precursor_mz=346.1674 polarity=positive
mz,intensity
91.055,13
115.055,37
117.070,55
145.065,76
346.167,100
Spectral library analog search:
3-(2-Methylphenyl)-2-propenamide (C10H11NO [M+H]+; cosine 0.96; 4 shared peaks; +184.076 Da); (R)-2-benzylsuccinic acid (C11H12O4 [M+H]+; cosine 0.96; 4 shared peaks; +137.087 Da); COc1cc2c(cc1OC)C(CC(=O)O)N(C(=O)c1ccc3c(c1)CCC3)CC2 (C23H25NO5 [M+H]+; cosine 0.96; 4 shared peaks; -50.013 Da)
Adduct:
[M+H]+
Formula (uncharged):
C20H19N5O
Which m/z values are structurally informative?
91.055 = benzyl/tropylium
Which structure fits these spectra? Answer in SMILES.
O=C(c1cccc2c1CCC2)N1CCn2c(nnc2-c2cccnc2)C1
MS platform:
Bruker timsTOF Pro 2
Collision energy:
stepped 20/40/60 eV
CCS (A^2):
188.6
